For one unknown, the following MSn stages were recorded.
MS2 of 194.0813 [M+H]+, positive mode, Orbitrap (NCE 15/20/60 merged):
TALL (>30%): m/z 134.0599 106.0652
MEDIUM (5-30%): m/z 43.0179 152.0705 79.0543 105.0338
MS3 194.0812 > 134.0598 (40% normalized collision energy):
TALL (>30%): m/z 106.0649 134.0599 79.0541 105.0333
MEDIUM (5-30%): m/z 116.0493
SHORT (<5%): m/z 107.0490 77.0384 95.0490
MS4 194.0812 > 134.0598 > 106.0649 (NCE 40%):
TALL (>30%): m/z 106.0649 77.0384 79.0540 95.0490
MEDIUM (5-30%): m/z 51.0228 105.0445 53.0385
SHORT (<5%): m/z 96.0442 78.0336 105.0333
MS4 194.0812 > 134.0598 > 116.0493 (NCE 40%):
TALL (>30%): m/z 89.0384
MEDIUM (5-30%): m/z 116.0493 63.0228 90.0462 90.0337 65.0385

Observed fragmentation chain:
C10H12NO3+ -(C2H4O2)-> C8H8NO+ -(CO)-> C7H8N+
C10H12NO3+ -(C2H4O2)-> C8H8NO+ -(H2O)-> C8H6N+
formula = C10H11NO3
smiles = c1ccc(CC(=O)O)c(NC(C)=O)c1
name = 2-(2-acetamidophenyl)acetic acid
